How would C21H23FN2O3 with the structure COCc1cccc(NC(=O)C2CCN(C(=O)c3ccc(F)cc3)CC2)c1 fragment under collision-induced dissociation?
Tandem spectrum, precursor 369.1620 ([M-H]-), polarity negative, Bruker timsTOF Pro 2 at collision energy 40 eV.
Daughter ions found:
- 93.035=2
- 95.031=32
- 106.067=10
- 136.077=100
- 138.036=62
- 204.084=9
- 206.098=18
- 230.119=14
- 232.077=3
- 369.162=4
CCS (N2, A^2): 199.3
